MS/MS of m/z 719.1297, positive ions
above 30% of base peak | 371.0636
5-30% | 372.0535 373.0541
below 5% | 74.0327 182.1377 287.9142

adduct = [2M+Na]+
neutral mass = 348.0715
formula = C15H16N4O2S2
smiles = COc1cccc(-c2nc(CSc3nnc(C)[nH]3)cs2)c1OC
instrument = Bruker timsTOF Pro 2
collision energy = 40 eV
ccs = 237.5
